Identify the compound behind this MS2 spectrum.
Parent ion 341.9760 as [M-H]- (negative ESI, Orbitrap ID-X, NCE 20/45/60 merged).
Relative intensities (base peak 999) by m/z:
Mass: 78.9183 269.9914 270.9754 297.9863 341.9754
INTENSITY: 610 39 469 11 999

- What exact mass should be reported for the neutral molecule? 342.9844
- The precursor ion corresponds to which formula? C16H9BrNO3-
- Assign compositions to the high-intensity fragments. 270.9754 C14H8BrO-; 269.9914 C14H9BrN-; 78.9183 Br-
- Neutral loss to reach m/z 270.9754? C2HNO2
- Elemental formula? C16H10BrNO3
- Rings/DBs: 12
- Molecular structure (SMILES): O=C1NC(=O)C(c2ccc(-c3ccc(Br)cc3)cc2)=C1O
